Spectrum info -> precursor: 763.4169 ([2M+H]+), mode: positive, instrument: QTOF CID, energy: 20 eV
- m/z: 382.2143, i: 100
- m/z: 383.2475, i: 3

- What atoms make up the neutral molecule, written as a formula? C22H27N3O3
- Give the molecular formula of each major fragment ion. 382.2143 C22H28N3O3+
